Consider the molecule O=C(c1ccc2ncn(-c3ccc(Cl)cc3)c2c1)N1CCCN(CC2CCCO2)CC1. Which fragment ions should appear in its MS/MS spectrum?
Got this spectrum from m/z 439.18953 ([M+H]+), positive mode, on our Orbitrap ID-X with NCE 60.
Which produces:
**tall [> 30 %]** 255.03340
**medium [5–30 %]** 192.06786 200.02581 245.04745
